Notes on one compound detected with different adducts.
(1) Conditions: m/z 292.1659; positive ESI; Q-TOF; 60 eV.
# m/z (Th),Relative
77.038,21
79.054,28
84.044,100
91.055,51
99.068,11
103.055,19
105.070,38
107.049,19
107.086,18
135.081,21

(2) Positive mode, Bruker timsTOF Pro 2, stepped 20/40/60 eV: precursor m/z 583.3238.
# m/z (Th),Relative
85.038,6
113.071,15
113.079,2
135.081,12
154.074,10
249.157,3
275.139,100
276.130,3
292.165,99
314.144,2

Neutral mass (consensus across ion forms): 291.1586 from 292.1659 as [M+H]+, 291.1583 from 583.3238 as [2M+H]+
formula: C15H21N3O3
fragments: from the [M+H]+ precursor, 135.081 C9H11O+; 105.070 C8H9+; 91.055 C7H7+; 84.044 C4H6NO+; 79.054 C6H7+
smiles: C(=O)(COc1ccc(CC)cc1)NC1CCN(C(N)=O)C1
name: 3-[2-(4-ethylphenoxy)acetamido]pyrrolidine-1-carboxamide
